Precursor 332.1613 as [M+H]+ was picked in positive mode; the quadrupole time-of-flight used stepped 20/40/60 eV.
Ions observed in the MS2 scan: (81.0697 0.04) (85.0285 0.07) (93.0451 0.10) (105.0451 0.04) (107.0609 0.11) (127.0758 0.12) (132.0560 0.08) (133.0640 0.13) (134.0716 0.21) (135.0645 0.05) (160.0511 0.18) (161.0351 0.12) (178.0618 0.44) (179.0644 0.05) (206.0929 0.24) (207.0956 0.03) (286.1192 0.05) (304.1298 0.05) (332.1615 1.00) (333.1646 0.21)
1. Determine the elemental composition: C17H21N3O4
2. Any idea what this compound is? ethyl 5-[3-(oxolan-2-yl)propanamido]pyrazolo[1,5-a]pyridine-3-carboxylate
3. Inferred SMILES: CCOC(=O)c1cnn2ccc(NC(=O)CCC3CCCO3)cc12
